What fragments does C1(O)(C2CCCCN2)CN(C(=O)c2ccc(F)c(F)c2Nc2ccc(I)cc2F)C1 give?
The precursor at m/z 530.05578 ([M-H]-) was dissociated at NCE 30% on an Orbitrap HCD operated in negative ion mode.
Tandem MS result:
strong (>30%): 126.90441 [I-] 235.93686 [C6H4FIN-] 384.96473
medium (5-30%): 273.10435 [C15H14FN2O2-] 293.10994 327.94299 [C12H5F2IN-] 404.96970
weak (<5%): 182.04115
